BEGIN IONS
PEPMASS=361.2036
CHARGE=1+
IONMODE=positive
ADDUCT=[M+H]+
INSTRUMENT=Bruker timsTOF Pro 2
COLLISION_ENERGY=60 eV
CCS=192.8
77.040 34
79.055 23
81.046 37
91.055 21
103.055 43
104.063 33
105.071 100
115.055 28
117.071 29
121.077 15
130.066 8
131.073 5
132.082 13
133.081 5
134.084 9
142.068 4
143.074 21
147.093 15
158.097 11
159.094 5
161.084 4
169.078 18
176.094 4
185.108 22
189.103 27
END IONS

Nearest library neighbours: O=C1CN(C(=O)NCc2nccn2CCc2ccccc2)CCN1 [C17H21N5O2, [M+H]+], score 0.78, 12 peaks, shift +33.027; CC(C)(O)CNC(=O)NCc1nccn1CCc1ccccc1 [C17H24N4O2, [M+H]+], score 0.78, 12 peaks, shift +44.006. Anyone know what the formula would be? C22H24N4O. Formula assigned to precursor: C22H25N4O+. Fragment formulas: 189.103 C11H13N2O+; 117.071 C9H9+; 115.055 C9H7+; 105.071 C8H9+; 104.063 C8H8+; 103.055 C8H7+; 81.046 C4H5N2+; 77.040 C6H5+. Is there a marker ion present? 91.055 = benzyl/tropylium, 77.040 = phenyl. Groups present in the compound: lactam; aniline nitrogen; benzene ring; pyrazole. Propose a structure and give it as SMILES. c1c(NCc2ccnn2CCc2ccccc2)ccc2c1CCCC(=O)N2.
